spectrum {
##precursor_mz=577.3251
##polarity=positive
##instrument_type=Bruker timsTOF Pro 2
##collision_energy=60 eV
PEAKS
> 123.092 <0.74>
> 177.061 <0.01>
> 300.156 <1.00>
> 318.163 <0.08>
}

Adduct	[2M+Na]+
Formula	C16H23NO3
Fragments	300.156 C16H23NNaO3+
